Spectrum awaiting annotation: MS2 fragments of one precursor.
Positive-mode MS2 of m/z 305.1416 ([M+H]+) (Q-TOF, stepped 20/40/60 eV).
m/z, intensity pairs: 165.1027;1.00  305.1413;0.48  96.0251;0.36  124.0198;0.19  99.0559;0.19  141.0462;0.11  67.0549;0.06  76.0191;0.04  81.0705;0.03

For [M+H]+ the neutral molecule weighs 305.1416 - 1.0073 = 304.1343.
Filtering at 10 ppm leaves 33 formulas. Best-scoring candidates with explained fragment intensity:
C8H17FN10S +0.3 ppm, 100%
C12H18F2N4O3 -1.2 ppm, 100%
C15H17FN4O2 +2.5 ppm, 100%
Fragment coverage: C15H17FN4O2 equals C8H17FN10S. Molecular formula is C15H17FN4O2 (+2.5 ppm, RDBE 9).
Product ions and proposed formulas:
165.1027 C9H13N2O+, loss of C6H5FN2O
141.0462 C6H6FN2O+, loss of C9H12N2O
124.0198 C6H3FNO+, loss of C9H15N3O
99.0559 C4H7N2O+, loss of C11H11FN2O
96.0251 C5H3FN+, loss of C10H15N3O2
67.0549 C5H7+, loss of C10H11FN4O2
Matched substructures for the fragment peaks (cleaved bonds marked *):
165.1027 *C1CCC(Cc2nnc(C)o2)C1
141.0462 *NC(=O)c1ncccc1F
124.0198 *C(=O)c1ncccc1F
99.0559 *Cc1nnc(C)o1
The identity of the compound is Cc1nnc(CC2CCC(NC(=O)c3ncccc3F)C2)o1, formula C15H17FN4O2.
